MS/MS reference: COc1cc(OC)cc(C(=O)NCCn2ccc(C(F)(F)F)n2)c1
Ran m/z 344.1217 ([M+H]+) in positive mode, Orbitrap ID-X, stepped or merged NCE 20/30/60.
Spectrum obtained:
# tall
165.054 [C9H9O3+], 155.070
# medium
344.121 [C15H17F3N3O3+], 208.097 [C11H14NO3+], 125.060 [C7H9O2+], 122.036, 95.049 [C6H7O+]
# short
109.065 [C7H9O+]
